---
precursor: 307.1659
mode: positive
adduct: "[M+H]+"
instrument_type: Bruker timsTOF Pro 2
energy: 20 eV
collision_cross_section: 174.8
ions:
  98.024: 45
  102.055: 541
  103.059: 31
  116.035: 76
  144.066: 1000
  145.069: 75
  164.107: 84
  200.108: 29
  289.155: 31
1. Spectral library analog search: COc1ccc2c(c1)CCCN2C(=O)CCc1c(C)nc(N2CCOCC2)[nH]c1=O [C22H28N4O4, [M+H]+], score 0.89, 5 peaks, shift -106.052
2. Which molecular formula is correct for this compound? C16H22N2O4
3. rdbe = 7
4. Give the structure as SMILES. CCOC(=O)NCCC(=O)Nc1c(OC)ccc2c1CCC2
